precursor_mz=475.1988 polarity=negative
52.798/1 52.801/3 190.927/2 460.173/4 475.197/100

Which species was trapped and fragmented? [M-H]-. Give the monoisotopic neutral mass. 476.2060. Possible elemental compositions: C26H28N4O5 (+0.2 ppm), C19H25F5N8O (-2.3 ppm), C21H28F4N4O4 (+3.0 ppm), C16H26F6N8O2 (-4.7 ppm); 115 CHNOPSFCl formulas within 5 ppm. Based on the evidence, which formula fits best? C26H28N4O5. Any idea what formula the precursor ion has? C26H27N4O5-. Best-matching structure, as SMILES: COCCCNC(=O)c1cc(-c2ccc(OC)c(OC)c2)nc2n[nH]c(-c3ccc(OC)cc3)c12. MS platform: Orbitrap ID-X. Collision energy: 20% (normalized).
